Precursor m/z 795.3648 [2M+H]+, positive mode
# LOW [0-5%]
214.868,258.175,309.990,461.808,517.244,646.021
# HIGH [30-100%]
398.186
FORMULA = C17H27N5O4S
FRAGMENTS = 398.186 C17H28N5O4S+
RDBE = 7
SMILES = Cn1nccc1N1CCCC(N(CC(=O)NCC2CCC2)S(C)(=O)=O)C1=O
INSTRUMENT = Bruker timsTOF Pro 2
COLLISION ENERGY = 20 eV
CCS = 274.8
